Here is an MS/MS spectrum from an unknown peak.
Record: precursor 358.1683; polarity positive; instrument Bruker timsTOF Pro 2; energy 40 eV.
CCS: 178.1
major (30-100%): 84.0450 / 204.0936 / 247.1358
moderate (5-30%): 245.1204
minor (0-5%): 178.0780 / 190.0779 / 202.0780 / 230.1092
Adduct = [M+H]+
Formula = C18H20FN5O2
Groups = amide, lactam, benzene ring, piperazine, pyrazole, aryl fluoride
Smiles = c1cccc(-c2cc(N3CCN(C(=O)C4CCC(=O)N4)CC3)[nH]n2)c1F
